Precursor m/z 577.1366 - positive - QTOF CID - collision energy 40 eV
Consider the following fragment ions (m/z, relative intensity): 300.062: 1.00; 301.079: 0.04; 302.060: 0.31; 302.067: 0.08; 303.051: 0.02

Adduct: [2M+Na]+
Neutral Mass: 277.0730
Formula: C12H12ClN5O
Rdbe: 9
